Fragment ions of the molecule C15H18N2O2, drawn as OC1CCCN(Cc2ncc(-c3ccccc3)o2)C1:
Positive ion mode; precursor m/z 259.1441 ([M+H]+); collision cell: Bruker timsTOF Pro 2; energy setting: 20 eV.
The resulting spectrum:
strong (>30%): 114.0917 [C6H12NO+] 158.0606 [C10H8NO+] 259.1447 [C15H19N2O2+]
medium (5-30%): 103.0546
Collision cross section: 165.3
